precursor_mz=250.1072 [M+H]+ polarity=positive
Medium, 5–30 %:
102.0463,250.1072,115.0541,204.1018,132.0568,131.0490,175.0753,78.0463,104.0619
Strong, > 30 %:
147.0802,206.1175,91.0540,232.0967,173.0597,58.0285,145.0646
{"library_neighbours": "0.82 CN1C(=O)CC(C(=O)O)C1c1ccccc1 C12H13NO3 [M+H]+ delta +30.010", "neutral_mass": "249.1001", "formula": "C13H15NO4", "fragments": "206.1175 C12H16NO2+, 147.0802 C10H11O+, 91.0540 C7H7+", "neutral_losses": "CO2 (carbon dioxide) to 206.1175", "smiles": "O=C(O)C1CC(=O)N(C)C1c1ccc(OC)cc1", "instrument": "Orbitrap ID-X, MSn scans merged into one pseudo-MS2", "collision_energy": "merged NCE 20/30/40/60"}
